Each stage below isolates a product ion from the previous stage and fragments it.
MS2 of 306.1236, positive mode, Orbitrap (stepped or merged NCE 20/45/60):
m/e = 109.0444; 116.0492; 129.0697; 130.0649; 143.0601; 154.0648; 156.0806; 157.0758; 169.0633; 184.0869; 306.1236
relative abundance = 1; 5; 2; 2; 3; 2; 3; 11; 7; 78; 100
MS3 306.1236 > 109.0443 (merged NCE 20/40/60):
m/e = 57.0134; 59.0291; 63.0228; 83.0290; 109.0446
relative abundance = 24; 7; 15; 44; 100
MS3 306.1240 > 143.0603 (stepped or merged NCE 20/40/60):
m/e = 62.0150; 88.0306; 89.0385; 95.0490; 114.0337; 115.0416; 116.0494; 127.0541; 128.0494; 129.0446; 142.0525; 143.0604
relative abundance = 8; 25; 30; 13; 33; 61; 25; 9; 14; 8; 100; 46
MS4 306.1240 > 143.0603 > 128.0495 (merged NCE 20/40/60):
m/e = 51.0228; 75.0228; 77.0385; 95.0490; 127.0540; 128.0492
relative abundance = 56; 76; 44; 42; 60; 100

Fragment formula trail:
C18H16N3O2+ -(C9H9NO2)-> C9H7N2+ -(HN)-> C9H6N+
adduct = [M+H]+
formula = C18H15N3O2
smiles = Cc1cc2n(n1)C(c1ccc3c(c1)OCO3)Nc1ccccc1-2
